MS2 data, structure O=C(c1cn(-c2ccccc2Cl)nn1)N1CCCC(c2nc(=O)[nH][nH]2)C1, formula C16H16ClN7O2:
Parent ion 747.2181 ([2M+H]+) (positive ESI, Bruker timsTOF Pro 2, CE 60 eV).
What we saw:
165.0219 (51)
178.0047 (38)
180.0222 (98)
192.0577 (34)
193.0161 (95)
195.0323 (37)
303.1007 (100)
